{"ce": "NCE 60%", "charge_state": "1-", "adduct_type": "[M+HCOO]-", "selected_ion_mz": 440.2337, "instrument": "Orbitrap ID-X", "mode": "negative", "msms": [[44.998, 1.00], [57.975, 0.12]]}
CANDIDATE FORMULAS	C19H33N5O2S (0.0 ppm), C18H37NO6S (+3.4 ppm), C17H38N3O3PS (-4.2 ppm), C20H34N3O3P (+4.3 ppm); 19 CHNOPSFCl formulas within 5 ppm
FORMULA	C19H33N5O2S
SMILES	CC(C)(C)c1nnc(CNC(=O)NCC2(N3CCOCC3)CCCCC2)s1
